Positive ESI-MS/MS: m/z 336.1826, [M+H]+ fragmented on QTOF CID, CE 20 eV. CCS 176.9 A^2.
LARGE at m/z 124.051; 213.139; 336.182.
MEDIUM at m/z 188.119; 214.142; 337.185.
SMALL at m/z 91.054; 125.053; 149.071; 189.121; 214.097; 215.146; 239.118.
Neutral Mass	335.1746
Formula	C19H21N5O
Fragments	213.139 C14H17N2+; 188.119 C11H14N3+; 124.051 C5H6N3O+
Groups	amide, benzene ring, pyridine, pyrazole
Smiles	Cc1cccc(CN(Cc2ccccc2)C(=O)c2cnn(C)c2N)n1
Name	5-amino-N-benzyl-1-methyl-N-[(6-methylpyridin-2-yl)methyl]-1H-pyrazole-4-carboxamide
